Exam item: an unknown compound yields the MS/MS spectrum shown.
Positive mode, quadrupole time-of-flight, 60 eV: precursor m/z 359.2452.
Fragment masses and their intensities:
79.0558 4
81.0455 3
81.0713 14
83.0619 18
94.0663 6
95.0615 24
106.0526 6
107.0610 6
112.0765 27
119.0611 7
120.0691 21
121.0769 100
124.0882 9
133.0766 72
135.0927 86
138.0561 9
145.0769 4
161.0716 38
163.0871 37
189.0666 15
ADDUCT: [M+H]+
NEUTRAL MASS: 358.2369
FORMULA: C20H30N4O2
RDBE: 8
GROUPS: amide; lactam; imidazole
SMILES: CN1C(=O)CCC(C(=O)NCCC2=CCCCCC2)C1c1nccn1C
